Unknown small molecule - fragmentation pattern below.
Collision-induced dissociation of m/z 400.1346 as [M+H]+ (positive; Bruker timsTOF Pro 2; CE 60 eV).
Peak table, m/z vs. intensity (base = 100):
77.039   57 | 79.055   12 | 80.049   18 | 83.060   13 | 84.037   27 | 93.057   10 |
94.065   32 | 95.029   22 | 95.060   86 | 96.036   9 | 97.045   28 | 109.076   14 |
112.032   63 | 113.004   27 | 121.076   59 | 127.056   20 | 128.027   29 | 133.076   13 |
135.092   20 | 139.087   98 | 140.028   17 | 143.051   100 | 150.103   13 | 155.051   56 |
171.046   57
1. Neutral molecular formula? C17H22FN3O5S
2. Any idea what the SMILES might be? COc1cc(F)c(S(=O)(=O)N2CC(CO)C(c3cnn(C)c3)C2)cc1OC
